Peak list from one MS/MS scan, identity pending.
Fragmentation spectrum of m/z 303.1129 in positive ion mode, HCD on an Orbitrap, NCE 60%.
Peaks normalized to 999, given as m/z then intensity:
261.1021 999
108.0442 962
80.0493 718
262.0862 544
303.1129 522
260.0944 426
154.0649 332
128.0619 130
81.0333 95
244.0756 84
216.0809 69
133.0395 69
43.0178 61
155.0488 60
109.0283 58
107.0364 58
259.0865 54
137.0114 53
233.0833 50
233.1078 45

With [M+H]+ as the ion type, we get M = 303.1129 - 1.0073 = 302.1056.
Only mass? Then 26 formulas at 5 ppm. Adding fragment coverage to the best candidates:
C10H16FN6O2P 0.0 ppm, 99%
C19H14N2O2 +0.3 ppm, 99%
C11H16ClFN6O -0.6 ppm, 86%
C9H12F2N8O2 +1.6 ppm, 99%
C11H18N4O4S +2.5 ppm, 91%
Tie-break: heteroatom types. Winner C19H14N2O2 (+0.3 ppm, RDBE 14); runner-up C9H12F2N8O2 needs more element kinds.
Taking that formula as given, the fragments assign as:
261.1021 C17H13N2O+, loss of ketene (C2H2O)
260.0944 C17H12N2O+, loss of C2H3O
244.0756 C17H10NO+, loss of C2H5NO
216.0809 C16H10N+, loss of C3H5NO2
128.0619 C10H8+, loss of C9H7N2O2
ID: c1cccc2cccc(-c3nc4cc(NC(C)=O)ccc4o3)c12  FORMULA: C19H14N2O2
